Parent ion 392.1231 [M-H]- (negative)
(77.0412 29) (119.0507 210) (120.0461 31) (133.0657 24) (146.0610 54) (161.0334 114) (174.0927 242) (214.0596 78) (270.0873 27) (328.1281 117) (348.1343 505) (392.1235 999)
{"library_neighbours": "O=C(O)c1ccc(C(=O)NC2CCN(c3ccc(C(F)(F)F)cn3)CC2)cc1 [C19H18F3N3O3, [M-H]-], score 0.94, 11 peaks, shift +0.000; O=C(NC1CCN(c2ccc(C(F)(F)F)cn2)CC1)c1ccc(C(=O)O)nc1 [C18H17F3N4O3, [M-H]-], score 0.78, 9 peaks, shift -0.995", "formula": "C19H18F3N3O3", "neutral_losses": "CO2 (carbon dioxide) to 348.1343", "name": "3-({1-[5-(trifluoromethyl)pyridin-2-yl]piperidin-4-yl}carbamoyl)benzoic acid", "smiles": "O=C(O)c1cccc(C(=O)NC2CCN(c3ccc(C(F)(F)F)cn3)CC2)c1", "instrument": "Bruker timsTOF Pro 2", "collision_energy": "stepped 20/40/60 eV", "ccs": "205.2"}
